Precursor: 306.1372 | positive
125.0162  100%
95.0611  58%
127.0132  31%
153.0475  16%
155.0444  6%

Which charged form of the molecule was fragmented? [M+H]+. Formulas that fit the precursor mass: C11H17F2N5O3 (-0.1 ppm), C16H20ClN3O (+1.4 ppm), C8H18F3N5O4 (-3.8 ppm), C9H22F2N3O4P (-5.5 ppm); 31 CHNOPSFCl formulas within 10 ppm. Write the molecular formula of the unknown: C16H20ClN3O. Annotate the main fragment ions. 153.0475 C9H10Cl+, 125.0162 C7H6Cl+, 95.0611 C5H7N2+. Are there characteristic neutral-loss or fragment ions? 125.0162 = chlorobenzyl. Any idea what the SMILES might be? CN(Cc1nccn1C)C(=O)C(C)(C)c1ccccc1Cl. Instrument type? Bruker timsTOF Pro 2. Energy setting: 40 eV. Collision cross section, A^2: 166.0.
